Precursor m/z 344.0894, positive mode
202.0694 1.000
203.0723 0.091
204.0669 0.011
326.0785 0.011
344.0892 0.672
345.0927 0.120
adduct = [M+H]+
formula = C17H17N3OS2
fragments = 202.0694 C12H12NS+
groups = amide, benzene ring, thiazole
smiles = c1ccccc1-c1nc(CCNC(=O)c2scnc2C)sc1C
instrument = Bruker timsTOF Pro 2
collision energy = 20 eV
ccs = 180.3
